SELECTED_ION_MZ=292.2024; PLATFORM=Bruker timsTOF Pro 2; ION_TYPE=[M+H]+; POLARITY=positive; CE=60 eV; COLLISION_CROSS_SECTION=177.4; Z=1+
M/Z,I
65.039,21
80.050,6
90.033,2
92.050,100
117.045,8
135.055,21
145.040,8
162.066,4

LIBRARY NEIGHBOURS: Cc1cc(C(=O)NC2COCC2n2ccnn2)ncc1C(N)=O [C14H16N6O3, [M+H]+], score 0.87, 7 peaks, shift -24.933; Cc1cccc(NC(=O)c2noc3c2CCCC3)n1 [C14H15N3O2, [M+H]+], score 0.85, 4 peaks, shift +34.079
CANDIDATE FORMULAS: C16H25N3O2 (+1.5 ppm), C14H30NO3P (-4.1 ppm), C11H26ClN7 (+4.5 ppm); 8 CHNOPSFCl formulas within 10 ppm
FORMULA: C16H25N3O2
FRAGMENTS: 145.040 C8H5N2O+, 135.055 C7H7N2O+, 117.045 C7H5N2+, 92.050 C6H6N+, 65.039 C5H5+
SMILES: CCCCN(CCCC)C(=O)c1cc(C)c(C(N)=O)cn1
NAME: N2,N2-dibutyl-4-methylpyridine-2,5-dicarboxamide
